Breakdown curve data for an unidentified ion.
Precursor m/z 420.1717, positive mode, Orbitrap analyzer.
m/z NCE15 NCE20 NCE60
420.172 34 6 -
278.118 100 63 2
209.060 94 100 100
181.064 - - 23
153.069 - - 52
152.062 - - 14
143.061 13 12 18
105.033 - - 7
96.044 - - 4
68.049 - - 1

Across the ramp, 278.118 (C18H16NO2+) is the base peak at the low end and 209.060 (C14H9O2+) at the high end.
Precursor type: [M+H]+. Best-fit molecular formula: C24H22FN3O3. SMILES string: CCc1ncnc(OC2CCN(C(=O)c3ccccc3C(=O)c3ccccc3)C2)c1F.
